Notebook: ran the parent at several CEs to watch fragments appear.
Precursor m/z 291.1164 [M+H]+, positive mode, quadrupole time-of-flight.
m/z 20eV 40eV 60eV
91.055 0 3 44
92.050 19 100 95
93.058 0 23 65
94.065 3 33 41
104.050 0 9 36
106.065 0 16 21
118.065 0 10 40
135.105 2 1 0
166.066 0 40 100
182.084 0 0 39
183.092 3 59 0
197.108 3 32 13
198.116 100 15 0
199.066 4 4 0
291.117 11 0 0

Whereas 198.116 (C13H14N2+) is the most intense fragment under gentle conditions, 166.066 (C12H8N+) prevails under harsh ones.
formula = C15H18N2O2S
name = 2-(ethanesulfonyl)-N-methyl-N-[(pyridin-3-yl)methyl]aniline
smiles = c1(N(C)Cc2cccnc2)ccccc1S(=O)(=O)CC
